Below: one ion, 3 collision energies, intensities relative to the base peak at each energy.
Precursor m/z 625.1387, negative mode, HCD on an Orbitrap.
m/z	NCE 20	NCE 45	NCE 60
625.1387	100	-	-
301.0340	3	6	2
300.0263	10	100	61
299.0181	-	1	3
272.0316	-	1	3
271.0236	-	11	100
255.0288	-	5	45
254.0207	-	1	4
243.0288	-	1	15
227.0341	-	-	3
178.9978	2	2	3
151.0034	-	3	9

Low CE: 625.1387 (C27H29O17-) most intense. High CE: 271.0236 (C14H7O6-) most intense.
By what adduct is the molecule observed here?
[M-H]-
For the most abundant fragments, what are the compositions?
300.0263 C15H8O7-; 271.0236 C14H7O6-; 255.0288 C14H7O5-
Suggest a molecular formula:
C27H30O17
Biosynthetic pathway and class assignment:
Shikimates and Phenylpropanoids > Flavonoids > Flavonols
Give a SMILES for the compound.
O(c1c(-c2ccc(O)c(O)c2)oc2cc(O)cc(O)c2c1=O)C1OC(CO)C(O)C(O)C1OC1OC(CO)C(O)C(O)C1O
What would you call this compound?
Baimaside
Anyone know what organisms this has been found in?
Equisetum arvense, Warburgia stuhlmannii, Thevetia peruviana, Ranunculus peltatus and others
